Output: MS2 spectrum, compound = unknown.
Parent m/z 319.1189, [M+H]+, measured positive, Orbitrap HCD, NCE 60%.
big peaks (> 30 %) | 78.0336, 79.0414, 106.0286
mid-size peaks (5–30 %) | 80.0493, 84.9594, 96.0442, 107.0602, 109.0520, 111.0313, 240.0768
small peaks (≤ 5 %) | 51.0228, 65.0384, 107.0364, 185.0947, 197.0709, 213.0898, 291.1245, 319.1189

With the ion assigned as [M+H]+, the free molecule has mass 319.1189 - 1.0073 = 318.1116.
Exam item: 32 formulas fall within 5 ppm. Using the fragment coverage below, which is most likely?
C18H14N4O2 -0.2 ppm, 98%
C9H16FN8O2P -0.5 ppm, 98%
C15H15FN4O3 -3.8 ppm, 98%
Equal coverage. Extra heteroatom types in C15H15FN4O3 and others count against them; C18H14N4O2 stands (-0.2 ppm, RDBE 14).
Fragment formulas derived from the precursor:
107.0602 C6H7N2+, loss of C12H8N2O2
106.0286 C6H4NO+, loss of C12H11N3O
80.0493 C5H6N+, loss of C13H9N3O2
79.0414 C5H5N+, loss of C13H10N3O2
78.0336 C5H4N+, loss of C13H11N3O2
Bond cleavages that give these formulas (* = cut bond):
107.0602 *Nc1ccccc1N*
Match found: C18H14N4O2 / O=C(Nc1ccccc1NC(=O)c1ccncc1)c1ccncc1
